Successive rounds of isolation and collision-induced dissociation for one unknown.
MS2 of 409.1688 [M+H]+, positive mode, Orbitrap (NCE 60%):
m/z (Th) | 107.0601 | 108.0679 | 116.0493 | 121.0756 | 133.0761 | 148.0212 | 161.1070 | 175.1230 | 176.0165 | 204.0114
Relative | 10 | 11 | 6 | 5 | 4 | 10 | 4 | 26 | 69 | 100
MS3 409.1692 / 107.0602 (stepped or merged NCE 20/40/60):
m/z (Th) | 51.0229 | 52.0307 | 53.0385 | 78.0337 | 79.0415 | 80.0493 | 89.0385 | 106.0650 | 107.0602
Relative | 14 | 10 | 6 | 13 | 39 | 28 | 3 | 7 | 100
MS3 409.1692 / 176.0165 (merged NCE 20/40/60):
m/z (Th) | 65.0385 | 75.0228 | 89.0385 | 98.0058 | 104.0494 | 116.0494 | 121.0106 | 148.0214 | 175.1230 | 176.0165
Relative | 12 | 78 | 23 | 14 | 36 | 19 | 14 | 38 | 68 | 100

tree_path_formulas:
C22H25N4O2S+, minus C16H18N2O2S gives C6H7N2+
C22H25N4O2S+, minus C13H19N3O gives C9H6NOS+
Molecular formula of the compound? C22H24N4O2S. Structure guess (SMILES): CN(CC1CCN(c2ccncc2)CC1)C(=O)c1cccc(Oc2nccs2)c1.
